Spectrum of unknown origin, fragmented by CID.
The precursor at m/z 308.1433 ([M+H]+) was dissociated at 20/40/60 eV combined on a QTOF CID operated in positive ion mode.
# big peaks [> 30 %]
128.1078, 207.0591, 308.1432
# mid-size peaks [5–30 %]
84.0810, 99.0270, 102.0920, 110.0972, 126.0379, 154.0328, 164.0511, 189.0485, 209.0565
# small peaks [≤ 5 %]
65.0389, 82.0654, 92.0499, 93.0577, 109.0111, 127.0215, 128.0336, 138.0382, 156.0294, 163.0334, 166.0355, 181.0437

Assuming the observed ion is [M+H]+, M is 308.1433 - 1.0073 = 307.1360 Da.
Q: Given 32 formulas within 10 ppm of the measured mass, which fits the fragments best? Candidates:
C15H21N3O2S +1.9 ppm, 90%
C13H23FNO4P +3.7 ppm, 76%
C12H19F2N3O4 +5.4 ppm, 75%
C8H18FN9OS +6.9 ppm, 93%
Parsimony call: C15H21N3O2S (+1.9 ppm, RDBE 7) beats C8H18FN9OS, which covers the fragments equally but needs more heteroatom kinds.
Breaking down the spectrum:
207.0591 C10H11N2OS+, loss of C5H11NO
189.0485 C10H9N2S+, loss of C5H13NO2
128.1078 C7H14NO+, loss of C8H8N2OS
110.0972 C7H12N+, loss of C8H10N2O2S
102.0920 C5H12NO+, loss of C10H10N2OS
92.0499 C6H6N+, loss of C9H16N2O2S
84.0810 C5H10N+, loss of C10H12N2O2S; tetrahydropyridinium (piperidine type)
Solution: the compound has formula C15H21N3O2S and SMILES Cc1sc2nc(C(C)N3CCCC(O)C3)[nH]c(=O)c2c1C.
